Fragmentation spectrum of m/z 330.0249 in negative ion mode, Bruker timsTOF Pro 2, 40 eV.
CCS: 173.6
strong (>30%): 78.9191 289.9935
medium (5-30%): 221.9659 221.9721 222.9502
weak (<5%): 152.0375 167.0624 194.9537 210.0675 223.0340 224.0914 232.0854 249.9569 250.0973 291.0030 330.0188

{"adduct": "[M-H]-", "formula": "C15H14BrN3O", "rdbe": "10", "smiles": "c1(NC(=O)C2(C)CC(=C)C2)ccc2cc(Br)cnc2n1", "name": "N-(6-bromo-1,8-naphthyridin-2-yl)-1-methyl-3-methylidenecyclobutane-1-carboxamide"}
